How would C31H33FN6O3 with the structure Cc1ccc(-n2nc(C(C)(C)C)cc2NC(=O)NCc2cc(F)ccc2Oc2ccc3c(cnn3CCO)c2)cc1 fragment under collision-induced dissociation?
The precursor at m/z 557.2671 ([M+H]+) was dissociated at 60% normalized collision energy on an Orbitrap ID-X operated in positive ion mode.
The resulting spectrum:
```text
• 57.0698 | 24
• 107.0728 | 3
• 120.0807 | 10
• 130.0651 | 4
• 132.0682 | 7
• 133.0760 | 11
• 147.0917 | 19
• 157.0762 | 5
• 174.1027 | 100
• 189.1389 | 3
• 200.0820 | 52
• 215.1417 | 4
• 230.1655 | 51
• 241.1208 | 4
• 256.1447 | 62
```
